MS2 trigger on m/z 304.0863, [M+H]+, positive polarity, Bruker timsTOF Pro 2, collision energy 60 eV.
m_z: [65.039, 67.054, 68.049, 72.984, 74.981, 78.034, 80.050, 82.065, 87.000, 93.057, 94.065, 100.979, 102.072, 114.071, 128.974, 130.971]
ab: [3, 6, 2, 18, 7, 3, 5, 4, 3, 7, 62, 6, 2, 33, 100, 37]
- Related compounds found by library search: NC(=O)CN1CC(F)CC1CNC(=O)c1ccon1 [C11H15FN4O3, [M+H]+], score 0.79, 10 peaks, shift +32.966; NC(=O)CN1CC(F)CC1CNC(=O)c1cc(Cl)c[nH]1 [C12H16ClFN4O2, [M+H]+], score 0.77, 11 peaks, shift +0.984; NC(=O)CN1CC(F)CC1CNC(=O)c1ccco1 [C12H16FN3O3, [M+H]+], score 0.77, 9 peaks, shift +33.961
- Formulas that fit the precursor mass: C12H15ClFN3O3 (+1.4 ppm), C8H16F3N5S2 (-3.0 ppm), C10H11F6N3O (-5.3 ppm), C9H13N5O7 (-8.2 ppm); 48 CHNOPSFCl formulas within 10 ppm
- What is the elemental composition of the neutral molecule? C12H15ClFN3O3
- Groups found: amide, tertiary amine, pyrrolidine, furan, aryl chloride
- Best-matching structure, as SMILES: C1C(F)CN(CC(N)=O)C1CNC(=O)c1ccc(Cl)o1
